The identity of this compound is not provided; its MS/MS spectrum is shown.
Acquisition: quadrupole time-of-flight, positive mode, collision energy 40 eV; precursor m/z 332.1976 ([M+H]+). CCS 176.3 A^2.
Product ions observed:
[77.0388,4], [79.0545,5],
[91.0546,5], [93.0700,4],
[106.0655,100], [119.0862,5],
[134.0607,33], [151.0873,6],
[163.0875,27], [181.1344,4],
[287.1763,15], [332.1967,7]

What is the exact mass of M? 331.1896
For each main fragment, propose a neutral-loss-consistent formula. 287.1763 C17H23N2O2+; 163.0875 C9H11N2O+; 151.0873 C8H11N2O+; 134.0607 C8H8NO+; 106.0655 C7H8N+
m/z 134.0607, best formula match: C8H8NO+
Elemental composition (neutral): C18H25N3O3
From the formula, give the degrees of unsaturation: 8
Report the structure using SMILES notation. CCc1ccnc(C(=O)N2CCC(C3CCC(C(N)=O)O3)CC2)c1
